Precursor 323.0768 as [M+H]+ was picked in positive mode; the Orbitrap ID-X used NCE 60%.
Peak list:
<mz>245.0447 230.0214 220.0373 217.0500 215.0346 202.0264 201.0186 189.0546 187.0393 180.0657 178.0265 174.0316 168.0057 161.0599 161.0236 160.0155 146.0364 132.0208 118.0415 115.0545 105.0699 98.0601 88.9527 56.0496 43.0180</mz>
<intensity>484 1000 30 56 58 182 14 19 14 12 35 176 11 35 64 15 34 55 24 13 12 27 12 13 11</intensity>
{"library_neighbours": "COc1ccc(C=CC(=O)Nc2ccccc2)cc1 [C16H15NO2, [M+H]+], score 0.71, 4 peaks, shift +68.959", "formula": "C15H14O8", "fragments": "245.0447 C13H9O5+; 230.0214 C12H6O5+; 202.0264 C11H6O4+", "class": "Benzopyrans / 1-benzopyrans", "groups": "ester; phenol; alcohol; methoxy; benzene ring", "smiles": "COC(=O)c1c(O)c(O)cc2oc3c(c(=O)c12)COC(C)(O)C3"}
